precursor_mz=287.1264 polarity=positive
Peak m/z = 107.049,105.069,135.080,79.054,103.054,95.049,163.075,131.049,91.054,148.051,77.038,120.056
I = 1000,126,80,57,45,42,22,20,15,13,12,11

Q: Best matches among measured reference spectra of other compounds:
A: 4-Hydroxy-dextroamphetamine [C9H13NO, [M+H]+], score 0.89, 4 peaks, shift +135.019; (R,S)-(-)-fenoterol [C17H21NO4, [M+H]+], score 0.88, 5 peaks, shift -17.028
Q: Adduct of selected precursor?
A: [M+H]+
Q: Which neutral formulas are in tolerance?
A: C18H19FS (-0.1 ppm), C9H22N2O6S (-2.6 ppm), C17H18O4 (-4.8 ppm); 16 CHNOPSFCl formulas within 5 ppm
Q: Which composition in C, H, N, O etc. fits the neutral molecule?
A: C17H18O4
Q: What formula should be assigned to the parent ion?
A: C17H19O4+
Q: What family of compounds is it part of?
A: Phenylpropanoids and polyketides > Linear 1,3-diarylpropanoids
Q: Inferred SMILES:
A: COc1cccc(OC)c1C(=O)CCc1ccc(O)cc1
Q: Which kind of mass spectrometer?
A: Orbitrap ID-X
Q: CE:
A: 60% (normalized)
